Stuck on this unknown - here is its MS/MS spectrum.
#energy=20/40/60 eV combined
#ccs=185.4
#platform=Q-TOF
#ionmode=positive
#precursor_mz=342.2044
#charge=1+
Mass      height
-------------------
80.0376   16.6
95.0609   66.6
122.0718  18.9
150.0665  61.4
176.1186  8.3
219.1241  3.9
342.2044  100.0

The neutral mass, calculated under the [M+H]+ assumption, is 342.2044 - 1.0073 = 341.1971 Da.
Even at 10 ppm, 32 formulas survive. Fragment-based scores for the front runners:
C14H32NO6P +1.2 ppm, 100%
C17H23N7O +2.1 ppm, 100%
C16H27N3O5 +6.0 ppm, 100%
Candidates C17H23N7O and C16H27N3O5 explain the spectrum equally; C17H23N7O is correct (+2.1 ppm, RDBE 10).
Fragment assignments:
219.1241 C11H15N4O+, loss of C6H9N3
176.1186 C10H14N3+, loss of C7H10N4O
150.0665 C7H8N3O+, loss of C10H16N4
122.0718 C6H8N3+, loss of C11H16N4O
80.0376 C4H4N2+, loss of C13H20N5O
Here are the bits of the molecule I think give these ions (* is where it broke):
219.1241 *C(=O)N1CCCC(c2nnc3n2CCC3)C1
176.1186 *CCCC(C*)c1nnc2n1CCC2
150.0665 *C(=O)c1cnc(N(C)C)cn1
122.0718 *c1cnc(N(C)C)cn1
Taken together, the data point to CN(C)c1cnc(C(=O)N2CCCC(c3nnc4n3CCC4)C2)cn1 (C17H23N7O).
